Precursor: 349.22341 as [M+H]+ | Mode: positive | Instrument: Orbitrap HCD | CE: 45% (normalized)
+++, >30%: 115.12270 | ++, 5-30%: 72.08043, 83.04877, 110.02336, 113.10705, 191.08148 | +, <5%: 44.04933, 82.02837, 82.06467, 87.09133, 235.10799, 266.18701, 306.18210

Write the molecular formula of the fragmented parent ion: C18H29N4O3+
Can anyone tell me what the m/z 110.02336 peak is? C5H4NO2+
So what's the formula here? C18H28N4O3
Molecular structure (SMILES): O=C(CC1CCN(C(=O)c2ocnc2C)CC1)N1CCN(CC)CC1
